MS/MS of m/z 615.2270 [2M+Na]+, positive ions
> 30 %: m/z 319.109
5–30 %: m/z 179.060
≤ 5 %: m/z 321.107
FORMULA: C14H20N2O3S
SMILES: CCc1cnc(CCNC(=O)C2CCC(C(=O)O)C2)s1
NAME: rac-(1R,3S)-3-{[2-(5-ethyl-1,3-thiazol-2-yl)ethyl]carbamoyl}cyclopentane-1-carboxylic acid
INSTRUMENT: Bruker timsTOF Pro 2
COLLISION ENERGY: 40 eV
CCS: 240.8
